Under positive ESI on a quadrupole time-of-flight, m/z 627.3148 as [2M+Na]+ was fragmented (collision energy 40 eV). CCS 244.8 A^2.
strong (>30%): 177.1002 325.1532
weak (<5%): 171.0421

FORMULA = C17H22N2O3
FRAGMENTS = 325.1532 C17H22N2NaO3+, 177.1002 C8H14N2NaO+, 171.0421 C9H8NaO2+
RDBE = 8
SMILES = CCc1ccc(O)c(C(=O)N2CCCC2C(=O)NC2CC2)c1
